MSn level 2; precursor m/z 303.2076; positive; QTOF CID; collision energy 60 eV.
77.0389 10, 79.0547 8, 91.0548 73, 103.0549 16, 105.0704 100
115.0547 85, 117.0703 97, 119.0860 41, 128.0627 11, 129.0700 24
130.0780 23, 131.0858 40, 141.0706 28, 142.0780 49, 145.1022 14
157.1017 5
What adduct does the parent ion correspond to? [M+H]+. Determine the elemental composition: C18H26N2O2. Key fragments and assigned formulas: 117.0703 C9H9+, 115.0547 C9H7+, 105.0704 C8H9+. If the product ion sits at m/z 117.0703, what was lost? C9H18N2O2. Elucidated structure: Cc1ccccc1C1(C(=O)NCC2CC(N)C2)CCOCC1.
